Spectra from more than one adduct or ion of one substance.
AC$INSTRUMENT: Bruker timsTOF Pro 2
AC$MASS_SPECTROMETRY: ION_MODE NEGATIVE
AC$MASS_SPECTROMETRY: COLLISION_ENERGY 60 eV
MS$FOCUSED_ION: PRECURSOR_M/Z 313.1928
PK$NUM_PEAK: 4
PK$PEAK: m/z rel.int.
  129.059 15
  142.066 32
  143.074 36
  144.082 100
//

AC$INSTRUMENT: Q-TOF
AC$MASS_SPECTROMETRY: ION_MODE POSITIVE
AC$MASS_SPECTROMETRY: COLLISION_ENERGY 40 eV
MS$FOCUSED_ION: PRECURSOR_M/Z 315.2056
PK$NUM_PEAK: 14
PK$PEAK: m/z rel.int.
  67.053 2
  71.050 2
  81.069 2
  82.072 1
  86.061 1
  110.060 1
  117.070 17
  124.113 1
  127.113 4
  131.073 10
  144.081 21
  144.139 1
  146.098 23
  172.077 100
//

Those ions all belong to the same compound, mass 314.2001 from 313.1928 as [M-H]-, 314.1983 from 315.2056 as [M+H]+.
{"formula": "C19H26N2O2", "fragments": "from the [M-H]- precursor, 144.082 C10H10N-, 143.074 C10H9N-, 142.066 C10H8N-, 129.059 C9H7N-", "smiles": "Cc1ccc2[nH]c(C(=O)NCCCC3CCCCO3)cc2c1C"}
